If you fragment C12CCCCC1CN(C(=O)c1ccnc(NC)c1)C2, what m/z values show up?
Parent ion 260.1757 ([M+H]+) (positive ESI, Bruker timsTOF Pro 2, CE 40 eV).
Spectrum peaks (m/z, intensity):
78.034 ... 5, 80.049 ... 9
92.050 ... 5, 94.053 ... 12
107.061 ... 13, 108.069 ... 16
109.077 ... 76, 124.113 ... 12
135.056 ... 6, 137.072 ... 92
150.103 ... 8, 152.083 ... 4
164.083 ... 7, 178.098 ... 4
232.181 ... 6, 260.176 ... 100
Collision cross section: 170.2
